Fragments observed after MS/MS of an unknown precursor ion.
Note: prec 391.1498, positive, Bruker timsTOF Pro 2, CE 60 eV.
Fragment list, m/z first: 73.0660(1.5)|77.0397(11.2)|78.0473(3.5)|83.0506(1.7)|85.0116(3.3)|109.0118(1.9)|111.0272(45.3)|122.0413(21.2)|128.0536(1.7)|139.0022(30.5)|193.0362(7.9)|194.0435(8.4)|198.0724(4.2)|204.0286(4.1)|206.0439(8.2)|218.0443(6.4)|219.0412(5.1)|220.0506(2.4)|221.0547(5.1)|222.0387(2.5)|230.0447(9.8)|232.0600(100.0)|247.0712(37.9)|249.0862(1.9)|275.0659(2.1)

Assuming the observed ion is [M+H]+, M is 391.1498 - 1.0073 = 390.1425 Da.
Candidates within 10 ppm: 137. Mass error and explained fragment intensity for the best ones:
C17H24F2N2O4S +0.1 ppm, 95%
C19H22N2O7 -0.5 ppm, 91%
C11H25F2N6O3PS +2.7 ppm, 94%
C20H23FN2O3S +3.0 ppm, 100%
Fragment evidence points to C20H23FN2O3S; deviation +3.0 ppm, 10 rings plus double bonds.
Fragment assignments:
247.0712 C13H12FN2S+, loss of C7H12O3
232.0600 C13H11FNS+, loss of C7H13NO3
230.0447 C13H9FNS+, loss of C7H15NO3
218.0443 C12H9FNS+, loss of C8H15NO3
206.0439 C11H9FNS+, loss of C9H15NO3
194.0435 C10H9FNS+, loss of C10H15NO3
193.0362 C10H8FNS+, loss of C10H16NO3
Proposed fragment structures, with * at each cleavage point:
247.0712 *NC1CCCc2nc(-c3ccc(F)cc3)sc21
232.0600 *C1CCCc2nc(-c3ccc(F)cc3)sc21
230.0447 *C1CCCc2nc(-c3ccc(F)cc3)sc21
218.0443 *CCCc1nc(-c2ccc(F)cc2)sc1*
Best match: 4-{[2-(4-fluorophenyl)-4,5,6,7-tetrahydro-1,3-benzothiazol-7-yl]carbamoyl}-3,3-dimethylbutanoic acid (C20H23FN2O3S), SMILES CC(C)(CC(=O)O)CC(=O)NC1CCCc2nc(-c3ccc(F)cc3)sc21
